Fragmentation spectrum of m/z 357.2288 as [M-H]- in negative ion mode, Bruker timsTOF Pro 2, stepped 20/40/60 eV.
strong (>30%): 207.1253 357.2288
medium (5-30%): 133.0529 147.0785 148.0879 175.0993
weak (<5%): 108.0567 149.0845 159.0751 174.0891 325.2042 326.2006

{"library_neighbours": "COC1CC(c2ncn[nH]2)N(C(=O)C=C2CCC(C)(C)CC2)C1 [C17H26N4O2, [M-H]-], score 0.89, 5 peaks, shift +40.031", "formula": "C20H30N4O2", "precursor_ion": "C20H29N4O2-", "smiles": "C(C(=O)N1CC(OC)CC1c1nc(C2CC2)n[nH]1)=C1CCC(C)(C)CC1"}
